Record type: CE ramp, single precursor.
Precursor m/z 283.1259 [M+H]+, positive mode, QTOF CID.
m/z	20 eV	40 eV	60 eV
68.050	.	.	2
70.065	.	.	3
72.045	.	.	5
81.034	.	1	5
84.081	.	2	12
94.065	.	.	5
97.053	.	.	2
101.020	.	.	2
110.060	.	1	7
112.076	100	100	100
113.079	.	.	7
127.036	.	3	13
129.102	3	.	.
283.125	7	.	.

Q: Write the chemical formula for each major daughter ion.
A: 127.036 C7H5F2+, 112.076 C6H10NO+, 84.081 C5H10N+
Q: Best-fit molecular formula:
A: C14H16F2N2O2
Q: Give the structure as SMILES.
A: CN1CCC(NC(=O)Cc2cccc(F)c2F)CC1=O
Q: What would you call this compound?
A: 2-(2,3-difluorophenyl)-N-(1-methyl-2-oxopiperidin-4-yl)acetamide
